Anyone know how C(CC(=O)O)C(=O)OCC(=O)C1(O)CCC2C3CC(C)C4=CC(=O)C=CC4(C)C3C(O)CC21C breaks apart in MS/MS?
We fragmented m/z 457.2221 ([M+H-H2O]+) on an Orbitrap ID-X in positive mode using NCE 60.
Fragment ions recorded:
High (above 30% of base peak): 55.018 [C3H3O+] 101.023 [C4H5O3+] 105.070 [C8H9+] 121.065 [C8H9O+] 135.080 [C9H11O+] 161.096 [C11H13O+] 185.096 [C13H13O+] 211.112 [C15H15O+]
